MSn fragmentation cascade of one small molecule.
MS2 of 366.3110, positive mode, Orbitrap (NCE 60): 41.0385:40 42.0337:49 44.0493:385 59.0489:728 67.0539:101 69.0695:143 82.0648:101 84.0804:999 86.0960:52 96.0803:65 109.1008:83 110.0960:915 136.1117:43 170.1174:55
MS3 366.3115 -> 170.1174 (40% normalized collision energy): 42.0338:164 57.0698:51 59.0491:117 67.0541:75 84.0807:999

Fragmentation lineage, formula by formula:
C21H40N3O2+ -(C12H24N2)-> C9H16NO2+
ADDUCT: [M+H]+
FORMULA: C21H39N3O2
SMILES: CCC(OC1CCCC1)C(=O)NCC1(N2CCCCC2)CCN(C)CC1
